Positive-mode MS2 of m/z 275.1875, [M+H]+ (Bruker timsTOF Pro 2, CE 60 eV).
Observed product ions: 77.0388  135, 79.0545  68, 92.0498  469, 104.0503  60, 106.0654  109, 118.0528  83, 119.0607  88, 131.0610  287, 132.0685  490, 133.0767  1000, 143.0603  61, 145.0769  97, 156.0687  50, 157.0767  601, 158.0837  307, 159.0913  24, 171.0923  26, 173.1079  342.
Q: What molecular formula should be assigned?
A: C15H22N4O
Q: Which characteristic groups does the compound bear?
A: amide, tertiary amine, benzene ring, imidazole
Q: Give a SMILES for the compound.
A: CN(C)CC(=O)NC(C)(C)c1nc2ccccc2n1C
Q: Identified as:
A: 2-(dimethylamino)-N-[2-(1-methyl-1H-1,3-benzodiazol-2-yl)propan-2-yl]acetamide
